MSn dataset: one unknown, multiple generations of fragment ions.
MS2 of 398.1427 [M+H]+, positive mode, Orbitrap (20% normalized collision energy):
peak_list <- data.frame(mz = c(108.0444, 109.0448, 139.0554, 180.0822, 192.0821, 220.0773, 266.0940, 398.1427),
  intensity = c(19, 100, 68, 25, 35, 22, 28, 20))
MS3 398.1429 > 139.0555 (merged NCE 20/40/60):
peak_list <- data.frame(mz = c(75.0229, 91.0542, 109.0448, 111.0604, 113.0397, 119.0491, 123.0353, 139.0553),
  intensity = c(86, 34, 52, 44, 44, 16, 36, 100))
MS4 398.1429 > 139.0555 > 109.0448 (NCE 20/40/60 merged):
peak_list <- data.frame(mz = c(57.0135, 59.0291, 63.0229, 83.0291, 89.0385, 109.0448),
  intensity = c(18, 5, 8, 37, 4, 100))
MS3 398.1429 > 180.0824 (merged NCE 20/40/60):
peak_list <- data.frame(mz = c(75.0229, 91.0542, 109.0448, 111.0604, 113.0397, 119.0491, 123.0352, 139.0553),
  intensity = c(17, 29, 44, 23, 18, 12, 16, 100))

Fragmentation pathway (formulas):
C20H18F2N5O2+ -(C12H10FN5O)-> C8H8FO+ -(CH2O)-> C7H6F+
Q: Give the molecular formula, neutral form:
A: C20H17F2N5O2
Q: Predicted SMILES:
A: Cc1c(-c2nc(Cc3cccc(F)c3)no2)nnn1CCOc1ccc(F)cc1
